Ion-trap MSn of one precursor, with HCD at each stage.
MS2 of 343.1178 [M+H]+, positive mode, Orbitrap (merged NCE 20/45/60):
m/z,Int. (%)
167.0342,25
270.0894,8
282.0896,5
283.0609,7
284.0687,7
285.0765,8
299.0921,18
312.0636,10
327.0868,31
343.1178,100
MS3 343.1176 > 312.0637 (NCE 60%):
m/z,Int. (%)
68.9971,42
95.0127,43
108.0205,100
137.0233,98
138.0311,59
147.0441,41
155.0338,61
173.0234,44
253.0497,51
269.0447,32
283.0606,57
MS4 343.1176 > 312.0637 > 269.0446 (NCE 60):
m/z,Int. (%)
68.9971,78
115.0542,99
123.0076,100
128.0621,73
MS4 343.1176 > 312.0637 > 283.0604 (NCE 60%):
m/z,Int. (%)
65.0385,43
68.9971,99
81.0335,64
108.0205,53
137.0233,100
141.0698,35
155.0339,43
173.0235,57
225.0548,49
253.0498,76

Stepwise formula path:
C19H19O6+ -(C2H7)-> C17H12O6+ -(C2H3O)-> C15H9O5+
C19H19O6+ -(C2H7)-> C17H12O6+ -(CHO)-> C16H11O5+
Question: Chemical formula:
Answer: C19H18O6
Question: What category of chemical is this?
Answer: Flavonoids / O-methylated flavonoids
Question: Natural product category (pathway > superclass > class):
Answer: Shikimates and Phenylpropanoids / Flavonoids / Flavones
Question: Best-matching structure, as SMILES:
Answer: COc1cc(OC)c2c(=O)cc(-c3ccc(OC)c(OC)c3)oc2c1
Question: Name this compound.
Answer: 5,7,3',4'-Tetramethoxyflavone
